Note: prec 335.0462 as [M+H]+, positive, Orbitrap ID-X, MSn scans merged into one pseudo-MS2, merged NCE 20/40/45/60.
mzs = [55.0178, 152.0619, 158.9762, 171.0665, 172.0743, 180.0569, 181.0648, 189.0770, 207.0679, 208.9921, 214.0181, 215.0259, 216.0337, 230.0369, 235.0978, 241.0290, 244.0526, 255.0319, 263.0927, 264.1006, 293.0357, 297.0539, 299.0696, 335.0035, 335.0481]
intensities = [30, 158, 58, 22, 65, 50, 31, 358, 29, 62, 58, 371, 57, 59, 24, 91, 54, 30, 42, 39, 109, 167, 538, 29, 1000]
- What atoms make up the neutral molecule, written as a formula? C15H12Cl2N4O
- Give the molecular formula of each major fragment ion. 299.0696 C15H12ClN4O+; 293.0357 C13H11Cl2N4+; 230.0369 C13H9ClNO+; 215.0259 C13H8ClO+; 208.9921 C11H7Cl2+; 189.0770 C9H9N4O+; 172.0743 C9H8N4+; 158.9762 C7H5Cl2+
- What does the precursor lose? ClH (hydrogen chloride) to 299.0696
- Output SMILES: O=C1CCCC2=C1C(c1ccc(Cl)cc1Cl)n1ncnc1N2
